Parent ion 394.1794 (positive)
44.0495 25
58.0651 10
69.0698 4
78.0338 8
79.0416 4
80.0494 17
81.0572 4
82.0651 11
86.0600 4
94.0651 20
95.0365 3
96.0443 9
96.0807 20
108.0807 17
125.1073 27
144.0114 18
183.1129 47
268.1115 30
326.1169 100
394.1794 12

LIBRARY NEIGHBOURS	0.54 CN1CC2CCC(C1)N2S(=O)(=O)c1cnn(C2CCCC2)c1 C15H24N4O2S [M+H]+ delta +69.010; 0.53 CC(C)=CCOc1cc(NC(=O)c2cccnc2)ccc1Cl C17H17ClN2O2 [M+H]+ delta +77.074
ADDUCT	[M+H]+
FORMULA	C19H27N3O4S
FRAGMENTS	326.1169 C14H20N3O4S+, 268.1115 C12H18N3O2S+, 183.1129 C9H15N2O2+, 125.1073 C7H13N2+, 44.0495 C2H6N+
SMILES	CC12CN(C(=O)COC3CCCC3)CC1CN(S(=O)(=O)c1cccnc1)C2
INSTRUMENT	Orbitrap ID-X, MSn scans merged into one pseudo-MS2
COLLISION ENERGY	stepped or merged NCE 15/20/40/60
